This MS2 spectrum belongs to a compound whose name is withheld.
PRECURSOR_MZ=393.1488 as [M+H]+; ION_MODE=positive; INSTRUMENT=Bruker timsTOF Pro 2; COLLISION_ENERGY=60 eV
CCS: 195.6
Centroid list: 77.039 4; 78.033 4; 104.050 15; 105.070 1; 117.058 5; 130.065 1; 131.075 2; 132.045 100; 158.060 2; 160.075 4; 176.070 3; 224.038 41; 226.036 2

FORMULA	C19H24N2O5S
SMILES	O=C(O)C1CC2CCCCC2N1C(=O)c1ccc(N2CCCS2(=O)=O)cc1
